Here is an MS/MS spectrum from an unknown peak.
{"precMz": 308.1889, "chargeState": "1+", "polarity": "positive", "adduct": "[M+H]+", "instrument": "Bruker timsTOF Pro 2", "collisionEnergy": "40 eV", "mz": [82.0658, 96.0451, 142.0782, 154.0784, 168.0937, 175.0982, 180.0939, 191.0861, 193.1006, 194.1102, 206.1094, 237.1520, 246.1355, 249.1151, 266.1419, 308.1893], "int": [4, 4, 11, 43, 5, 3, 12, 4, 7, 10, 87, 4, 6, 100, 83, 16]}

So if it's [M+H]+, the molecule itself is 308.1889 - 1.0073 = 307.1816 Da.
formula_candidates=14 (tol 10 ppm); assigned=C15H22FN5O; error=+2.6 ppm; rdbe=7
Proposed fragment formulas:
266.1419 C12H17FN5O+, loss of propene (C3H6)
249.1151 C12H14FN4O+, loss of C3H9N
206.1094 C11H13FN3+, loss of C4H10N2O
180.0939 C9H11FN3+, loss of C6H12N2O
154.0784 C7H9FN3+, loss of C8H14N2O
Interpreted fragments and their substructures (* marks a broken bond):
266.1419 *N1C(=O)NC2CN(c3ncnc(CC)c3F)CCC21
249.1151 *C(=O)NC1CN(c2ncnc(CC)c2F)CCC1*
206.1094 *C1CCN(c2ncnc(CC)c2F)CC1*
180.0939 *CCN(C*)c1ncnc(CC)c1F
The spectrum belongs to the C15H22FN5O compound CCc1ncnc(N2CCC3C(C2)NC(=O)N3C(C)C)c1F.
